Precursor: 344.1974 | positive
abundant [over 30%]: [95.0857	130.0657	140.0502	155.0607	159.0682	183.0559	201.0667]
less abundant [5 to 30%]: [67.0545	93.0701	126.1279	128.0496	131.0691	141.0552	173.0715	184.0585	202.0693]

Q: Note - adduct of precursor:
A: [M+H]+
Q: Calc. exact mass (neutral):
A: 343.1896
Q: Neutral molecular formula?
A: C19H25N3O3
Q: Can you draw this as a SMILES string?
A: CN(CC1CCCCC1O)C(=O)NCc1cc(=O)[nH]c2ccccc12
Q: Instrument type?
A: Bruker timsTOF Pro 2
Q: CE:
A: 60 eV
Q: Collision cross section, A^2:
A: 177.9
